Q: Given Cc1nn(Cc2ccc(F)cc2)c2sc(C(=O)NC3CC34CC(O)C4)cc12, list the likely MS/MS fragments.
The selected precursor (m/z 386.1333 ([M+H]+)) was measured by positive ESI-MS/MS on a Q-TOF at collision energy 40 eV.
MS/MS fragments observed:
30-100%: m/z 109.045
5-30%: m/z 165.013 247.068
0-5%: m/z 83.029
CCS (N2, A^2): 201.6
